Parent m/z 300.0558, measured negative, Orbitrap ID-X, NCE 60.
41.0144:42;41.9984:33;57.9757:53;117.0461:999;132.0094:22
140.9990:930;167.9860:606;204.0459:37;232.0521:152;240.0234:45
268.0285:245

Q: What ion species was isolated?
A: [M-H]-
Q: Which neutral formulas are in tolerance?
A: C9H16FNO7S (-0.2 ppm), C8H12ClN9S (+1.9 ppm), C8H11F4N5OS (+3.4 ppm), C15H12ClN3O2 (+4.2 ppm); 24 CHNOPSFCl formulas within 5 ppm
Q: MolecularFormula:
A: C15H12ClN3O2
Q: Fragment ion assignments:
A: 268.0285 C14H7ClN3O-, 167.9860 C7H3ClNO2-, 117.0461 C7H5N2-
Q: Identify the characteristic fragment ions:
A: 41.9984 = cyanate
Q: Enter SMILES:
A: c1ccc2c(C(=O)Nc3cc(Cl)ccc3OC)n[nH]c2c1
